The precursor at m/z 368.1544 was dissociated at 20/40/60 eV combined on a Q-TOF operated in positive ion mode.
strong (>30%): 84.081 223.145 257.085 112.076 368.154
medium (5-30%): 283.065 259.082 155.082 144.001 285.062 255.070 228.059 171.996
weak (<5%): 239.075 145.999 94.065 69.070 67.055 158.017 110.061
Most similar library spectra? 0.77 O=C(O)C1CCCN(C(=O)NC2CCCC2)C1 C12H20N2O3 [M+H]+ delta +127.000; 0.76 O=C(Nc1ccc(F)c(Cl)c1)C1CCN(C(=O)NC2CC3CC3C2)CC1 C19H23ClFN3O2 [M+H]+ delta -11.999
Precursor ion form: [M+H]+
Possible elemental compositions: C11H23ClFN9S (+0.4 ppm), C14H25NO10 (-2.0 ppm), C18H23ClFN3O2 (+2.3 ppm), C12H24F3NO8 (+4.7 ppm), C15H21N5O6 (-5.6 ppm); 73 CHNOPSFCl formulas within 10 ppm
What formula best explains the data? C18H23ClFN3O2
Any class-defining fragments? 84.081 = tetrahydropyridinium (piperidine type)
Top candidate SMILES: O=C(Nc1ccc(F)c(Cl)c1)C1CCCN(C(=O)NC2CCCC2)C1
Name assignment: N3-(3-chloro-4-fluorophenyl)-N1-cyclopentylpiperidine-1,3-dicarboxamide
